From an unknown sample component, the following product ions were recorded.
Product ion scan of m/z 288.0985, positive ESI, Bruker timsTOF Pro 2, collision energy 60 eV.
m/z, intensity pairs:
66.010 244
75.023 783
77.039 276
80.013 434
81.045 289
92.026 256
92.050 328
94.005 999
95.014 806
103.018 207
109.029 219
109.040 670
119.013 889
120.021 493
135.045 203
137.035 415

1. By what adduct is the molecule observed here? [M+H]+
2. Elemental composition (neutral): C14H13N3O4
3. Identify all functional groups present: ester, amide, methoxy, benzene ring
4. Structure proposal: COC(=O)c1cccc(NC(=O)c2ccc(=O)n(C)n2)c1
